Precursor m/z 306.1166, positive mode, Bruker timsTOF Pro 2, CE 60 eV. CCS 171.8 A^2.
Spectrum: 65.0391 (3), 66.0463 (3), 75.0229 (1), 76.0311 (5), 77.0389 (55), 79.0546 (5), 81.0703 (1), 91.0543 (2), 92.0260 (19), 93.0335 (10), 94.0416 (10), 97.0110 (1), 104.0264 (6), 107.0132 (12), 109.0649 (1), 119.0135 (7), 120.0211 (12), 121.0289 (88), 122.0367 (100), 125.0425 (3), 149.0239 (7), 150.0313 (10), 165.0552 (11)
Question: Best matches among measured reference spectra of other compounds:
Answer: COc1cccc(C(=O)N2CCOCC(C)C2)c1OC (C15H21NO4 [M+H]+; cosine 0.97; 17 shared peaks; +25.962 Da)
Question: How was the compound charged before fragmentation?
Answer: [M+H]+
Question: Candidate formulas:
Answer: C16H19NO3S (+2.5 ppm), C11H20ClN5OS (+5.3 ppm), C11H23ClF2NO2P (-9.8 ppm); 38 CHNOPSFCl formulas within 10 ppm
Question: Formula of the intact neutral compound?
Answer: C16H19NO3S
Question: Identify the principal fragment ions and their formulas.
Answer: 122.0367 C7H6O2+, 121.0289 C7H5O2+, 120.0211 C7H4O2+, 92.0260 C6H4O+, 77.0389 C6H5+
Question: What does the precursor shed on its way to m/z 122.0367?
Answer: C9H14NOS
Question: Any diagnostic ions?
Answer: 77.0389 = phenyl
Question: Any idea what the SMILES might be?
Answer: c1(C)c(C)sc(NC(=O)c2cccc(OC)c2OC)c1C
